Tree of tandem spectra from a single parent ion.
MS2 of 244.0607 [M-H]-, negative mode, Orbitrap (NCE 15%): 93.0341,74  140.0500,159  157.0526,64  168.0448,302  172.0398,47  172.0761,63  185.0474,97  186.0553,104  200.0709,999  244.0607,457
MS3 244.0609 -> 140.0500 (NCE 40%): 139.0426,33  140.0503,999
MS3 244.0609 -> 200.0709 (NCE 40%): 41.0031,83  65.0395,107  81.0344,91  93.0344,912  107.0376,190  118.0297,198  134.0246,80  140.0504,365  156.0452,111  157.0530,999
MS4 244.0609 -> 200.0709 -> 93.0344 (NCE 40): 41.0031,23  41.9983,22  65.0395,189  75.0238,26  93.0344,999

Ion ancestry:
C13H10NO4- -(C3H4O4)-> C10H6N-
C13H10NO4- -(CO2)-> C12H10NO2- -(C6H5NO)-> C6H5O-
Formula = C13H11NO4
Smiles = COc1ccccc1-n1cc(C(=O)O)ccc1=O
